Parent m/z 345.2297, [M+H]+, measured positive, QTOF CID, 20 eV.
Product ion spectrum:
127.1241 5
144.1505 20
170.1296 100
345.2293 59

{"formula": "C19H28N4O2", "rdbe": "8", "smiles": "C#CCOc1ccc(CCNC(=O)NCC2CN(C)CCN2C)cc1", "name": "3-[(1,4-dimethylpiperazin-2-yl)methyl]-1-{2-[4-(prop-2-yn-1-yloxy)phenyl]ethyl}urea"}
